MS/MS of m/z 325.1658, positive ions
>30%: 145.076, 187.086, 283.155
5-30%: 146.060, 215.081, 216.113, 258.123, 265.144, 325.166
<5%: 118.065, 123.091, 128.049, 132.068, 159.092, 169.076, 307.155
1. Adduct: [M+H]+
2. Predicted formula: C18H20N4O2
3. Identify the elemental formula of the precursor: C18H21N4O2+
4. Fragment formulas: 283.155 C16H19N4O+; 265.144 C16H17N4+; 258.123 C14H16N3O2+; 216.113 C12H14N3O+; 215.081 C12H11N2O2+; 187.086 C11H11N2O+; 145.076 C9H9N2+; 132.068 C8H8N2+
5. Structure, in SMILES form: CC(=O)Nc1cccc2c1ccn2CC(=O)NCCn1cccc1
6. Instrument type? Orbitrap ID-X
7. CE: NCE 20/30/60 merged
